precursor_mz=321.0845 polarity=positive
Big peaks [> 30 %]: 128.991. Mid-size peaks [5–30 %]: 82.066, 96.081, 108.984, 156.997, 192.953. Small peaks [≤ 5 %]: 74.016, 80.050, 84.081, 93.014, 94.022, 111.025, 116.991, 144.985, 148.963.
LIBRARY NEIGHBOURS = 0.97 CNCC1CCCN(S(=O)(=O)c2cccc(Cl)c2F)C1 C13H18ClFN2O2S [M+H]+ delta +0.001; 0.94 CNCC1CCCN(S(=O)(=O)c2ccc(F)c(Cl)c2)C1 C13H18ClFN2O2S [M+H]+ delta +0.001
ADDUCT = [M+H]+
FORMULA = C13H18ClFN2O2S
SMILES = CNCC1CCCN(S(=O)(=O)c2cc(F)ccc2Cl)C1
INSTRUMENT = Bruker timsTOF Pro 2
COLLISION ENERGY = 60 eV
